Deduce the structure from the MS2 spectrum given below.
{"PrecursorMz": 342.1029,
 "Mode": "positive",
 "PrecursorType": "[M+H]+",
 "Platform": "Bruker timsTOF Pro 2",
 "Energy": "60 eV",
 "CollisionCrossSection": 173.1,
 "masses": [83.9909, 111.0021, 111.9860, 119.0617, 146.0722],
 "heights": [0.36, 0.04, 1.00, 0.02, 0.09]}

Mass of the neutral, [M+H]+ basis: 342.1029 - 1.0073 = 341.0956 Da
Of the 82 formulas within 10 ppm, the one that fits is C16H15N5O2S (+2.9 ppm, RDBE 12).
Fragment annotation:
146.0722 C8H8N3+, loss of C8H8N2O2S
111.9860 C4H2NOS+, loss of C12H14N4O
111.0021 C4H3N2S+, loss of C12H13N3O2
83.9909 C3H2NS+, loss of C13H14N4O2
Give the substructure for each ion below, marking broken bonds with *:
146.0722 *c1ncnn1-c1ccccc1
111.9860 *C(=O)c1ccsn1
83.9909 *c1ccsn1
Formula C16H15N5O2S - structure c1cc(C(=O)N2CCOCC2c2ncnn2-c2ccccc2)ns1.
